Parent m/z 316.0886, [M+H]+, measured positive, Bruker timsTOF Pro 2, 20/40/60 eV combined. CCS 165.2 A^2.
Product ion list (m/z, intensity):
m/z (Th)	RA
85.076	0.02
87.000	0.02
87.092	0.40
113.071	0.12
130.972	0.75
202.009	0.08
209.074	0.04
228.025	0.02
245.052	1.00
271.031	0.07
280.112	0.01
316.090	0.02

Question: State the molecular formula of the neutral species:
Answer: C13H18ClN3O2S
Question: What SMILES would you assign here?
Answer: CCNC(=O)N1CCN(C(=O)Cc2ccc(Cl)s2)CC1
